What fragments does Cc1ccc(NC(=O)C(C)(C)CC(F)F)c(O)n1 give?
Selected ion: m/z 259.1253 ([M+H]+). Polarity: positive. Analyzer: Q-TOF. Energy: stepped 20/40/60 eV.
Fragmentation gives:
80.0499 8 C5H6N+
87.0608 4 C5H8F+
90.0344 6 C6H4N+
92.0374 4 C5H4N2+
107.0655 79 C5H9F2+
117.0451 10 C7H5N2+
125.0713 20 C6H9N2O+
135.0559 40
241.1150 100 C12H15F2N2O+
259.1255 24 C12H17F2N2O2+
